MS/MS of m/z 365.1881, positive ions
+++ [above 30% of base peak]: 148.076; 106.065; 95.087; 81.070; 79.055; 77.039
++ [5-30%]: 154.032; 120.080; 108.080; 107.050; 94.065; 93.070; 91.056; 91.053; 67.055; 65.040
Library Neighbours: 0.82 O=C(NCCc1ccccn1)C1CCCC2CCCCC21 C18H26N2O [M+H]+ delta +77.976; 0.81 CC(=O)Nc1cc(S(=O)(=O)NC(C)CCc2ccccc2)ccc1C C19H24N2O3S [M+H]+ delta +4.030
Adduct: [M+H]+
Neutral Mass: 364.1821
Formula: C19H28N2O3S
Precursor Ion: C19H29N2O3S+
Rdbe: 7
Smiles: CC(=O)Nc1cc(S(=O)(=O)NC2C3(C)CCC(C3)C2(C)C)ccc1C
Instrument: Bruker timsTOF Pro 2
Collision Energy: 60 eV
Ccs: 198.1
